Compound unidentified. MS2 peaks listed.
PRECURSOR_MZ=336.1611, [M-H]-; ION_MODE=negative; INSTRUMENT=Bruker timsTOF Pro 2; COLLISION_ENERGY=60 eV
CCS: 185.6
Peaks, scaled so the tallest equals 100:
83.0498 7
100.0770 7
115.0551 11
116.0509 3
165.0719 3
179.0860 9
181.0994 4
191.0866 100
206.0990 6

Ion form [M-H]-; neutral M computed as 336.1611 + 1.0073 = 337.1684.
formula_candidates=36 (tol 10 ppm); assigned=C21H23NO3; error=+1.7 ppm; rdbe=11
The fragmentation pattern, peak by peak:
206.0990 C15H12N-, loss of C6H10O3
191.0866 C15H11-, loss of C6H11NO3
179.0860 C14H11-, loss of C7H11NO3
115.0551 C9H7-, loss of C12H15NO3
100.0770 C5H10NO-, loss of C16H12O2
83.0498 C5H7O-, loss of C16H15NO2
These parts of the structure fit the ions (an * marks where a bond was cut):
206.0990 *N1Cc2ccccc2C(c2ccccc2)C1
191.0866 *Cc1ccccc1C(C*)c1ccccc1
These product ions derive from CC(CC(=O)O)CC(=O)N1Cc2ccccc2C(c2ccccc2)C1, molecular formula C21H23NO3.
Stereoisomers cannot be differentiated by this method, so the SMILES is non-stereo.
